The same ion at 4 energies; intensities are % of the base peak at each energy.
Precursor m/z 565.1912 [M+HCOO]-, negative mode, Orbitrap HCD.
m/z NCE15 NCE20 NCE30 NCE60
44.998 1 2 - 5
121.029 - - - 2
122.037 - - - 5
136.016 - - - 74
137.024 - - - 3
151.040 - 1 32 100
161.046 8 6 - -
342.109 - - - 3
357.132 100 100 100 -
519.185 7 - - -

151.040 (C8H7O3-) becomes the base peak at high energy, while 357.132 (C20H21O6-) holds that role at low energy.
Q: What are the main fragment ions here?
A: 357.132 C20H21O6-, 151.040 C8H7O3-, 136.016 C7H4O3-
Q: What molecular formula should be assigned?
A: C26H32O11
Q: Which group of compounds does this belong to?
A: Lignans, neolignans and related compounds > Lignan glycosides
Q: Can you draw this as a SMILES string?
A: COc1cc(C2OCC3C(c4ccc(OC5OC(CO)C(O)C(O)C5O)c(OC)c4)OCC23)ccc1O
Q: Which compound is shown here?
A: Symplocosin
Q: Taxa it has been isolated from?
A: Cistanche tubulosa, Cistanche phelypaea and 14 more
